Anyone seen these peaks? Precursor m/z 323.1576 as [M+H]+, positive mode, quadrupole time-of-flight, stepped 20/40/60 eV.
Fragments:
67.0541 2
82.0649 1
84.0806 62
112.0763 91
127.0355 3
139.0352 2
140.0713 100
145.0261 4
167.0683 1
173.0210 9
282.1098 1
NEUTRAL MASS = 322.1493
PRECURSOR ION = C17H21F2N2O2+
FRAGMENTS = 140.0713 C7H10NO2+; 127.0355 C7H5F2+; 112.0763 C6H10NO+; 84.0806 C5H10N+
DIAGNOSTIC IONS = 84.0806 = tetrahydropyridinium (piperidine type)
FORMULA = C17H20F2N2O2
RDBE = 8
GROUPS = amide, lactam, benzene ring, aryl fluoride
SMILES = O=C(CN1CCCCC1=O)NCC1(c2ccc(F)cc2F)CC1
